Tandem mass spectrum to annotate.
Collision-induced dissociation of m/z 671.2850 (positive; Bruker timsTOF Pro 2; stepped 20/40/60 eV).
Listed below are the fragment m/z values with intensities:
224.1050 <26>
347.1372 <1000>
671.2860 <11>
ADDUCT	[2M+Na]+
FRAGMENTS	347.1372 C19H20N2NaO3+
FORMULA	C19H20N2O3
GROUPS	urea, benzene ring, piperidine, furan
SMILES	O=C(NCc1ccco1)N1CCCC2(C=Cc3ccccc3O2)C1
